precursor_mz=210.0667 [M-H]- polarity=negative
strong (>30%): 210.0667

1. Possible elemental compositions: C12H9N3O (-2.8 ppm), C7H9F4N3 (+3.4 ppm)
2. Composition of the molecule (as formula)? C12H9N3O
3. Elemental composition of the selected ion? C12H8N3O-
4. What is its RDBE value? 10
5. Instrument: Orbitrap ID-X
6. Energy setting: NCE 20
